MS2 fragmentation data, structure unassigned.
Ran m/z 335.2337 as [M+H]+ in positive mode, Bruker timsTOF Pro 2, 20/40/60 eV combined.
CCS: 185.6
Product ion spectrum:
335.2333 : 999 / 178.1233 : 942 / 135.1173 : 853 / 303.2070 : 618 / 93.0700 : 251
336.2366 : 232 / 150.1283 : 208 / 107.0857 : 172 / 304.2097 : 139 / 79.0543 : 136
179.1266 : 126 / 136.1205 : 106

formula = C19H30N2O3
smiles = COC(=O)C1(CNC(=O)N2CC3CC4CC(C3)CC2C4)CCCC1
